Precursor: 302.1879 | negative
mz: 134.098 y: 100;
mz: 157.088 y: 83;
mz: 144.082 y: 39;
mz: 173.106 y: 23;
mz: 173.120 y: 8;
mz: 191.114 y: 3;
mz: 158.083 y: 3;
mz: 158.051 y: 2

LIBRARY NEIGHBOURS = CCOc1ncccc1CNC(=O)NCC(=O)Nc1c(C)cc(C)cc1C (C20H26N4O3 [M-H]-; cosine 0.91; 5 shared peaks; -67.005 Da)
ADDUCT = [M-H]-
NEUTRAL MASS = 303.1947
CANDIDATE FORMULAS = C17H25N3O2 (+1.6 ppm), C14H26FN3O3 (-2.1 ppm), C16H30ClNO2 (-4.4 ppm), C14H29N3O2S (-9.5 ppm); 10 CHNOPSFCl formulas within 10 ppm
FORMULA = C17H25N3O2
NAME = 2-[(cyclopentylcarbamoyl)amino]-N-(2,4,6-trimethylphenyl)acetamide
SMILES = Cc1cc(C)c(NC(=O)CNC(=O)NC2CCCC2)c(C)c1
INSTRUMENT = Bruker timsTOF Pro 2
COLLISION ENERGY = 60 eV
CCS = 179.1
